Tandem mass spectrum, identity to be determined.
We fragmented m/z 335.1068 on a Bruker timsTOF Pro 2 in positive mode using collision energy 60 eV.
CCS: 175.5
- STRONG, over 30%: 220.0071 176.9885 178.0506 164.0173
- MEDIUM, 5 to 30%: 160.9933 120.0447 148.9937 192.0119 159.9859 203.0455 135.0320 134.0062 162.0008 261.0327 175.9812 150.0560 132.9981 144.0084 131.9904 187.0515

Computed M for [M+H]+: 335.1068 - 1.0073 = 334.0995
Considering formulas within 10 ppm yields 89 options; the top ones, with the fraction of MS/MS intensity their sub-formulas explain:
C11H13F3N6O3 -1.8 ppm, 76%
C16H18N2O4S +2.4 ppm, 100%
C9H13ClF2N10 +4.2 ppm, 72%
Fragment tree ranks C16H18N2O4S first (+2.4 ppm, RDBE 9).
Main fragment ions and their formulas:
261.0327 C12H9N2O3S+, loss of C4H10O
220.0071 C10H6NO3S+, loss of C6H13NO
203.0455 C10H7N2O3+, loss of C6H12OS
187.0515 C10H7N2O2+, loss of C6H12O2S
Possible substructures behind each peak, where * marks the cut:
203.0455 *c1nc2cc(C(=O)OC)ccc2c(=O)n1*
Here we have methyl 3-(2-hydroxypropyl)-4-oxo-2-(prop-2-en-1-ylsulfanyl)-3,4-dihydroquinazoline-7-carboxylate, C16H18N2O4S, whose SMILES is C=CCSc1nc2cc(C(=O)OC)ccc2c(=O)n1CC(C)O.
